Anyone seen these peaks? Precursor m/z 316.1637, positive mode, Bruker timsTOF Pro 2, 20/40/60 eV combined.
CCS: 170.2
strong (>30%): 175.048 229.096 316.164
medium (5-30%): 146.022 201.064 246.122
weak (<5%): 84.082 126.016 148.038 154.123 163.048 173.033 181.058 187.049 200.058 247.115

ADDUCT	[M+H]+
FORMULA	C15H20F3N3O
FRAGMENTS	246.122 C11H15F3N3+, 229.096 C11H12F3N2+, 201.064 C9H8F3N2+, 187.049 C8H6F3N2+, 175.048 C7H6F3N2+, 146.022 C6H3F3N+
SMILES	C1CC(NC(=O)CCC)CN(c2cc(C(F)(F)F)ccn2)C1
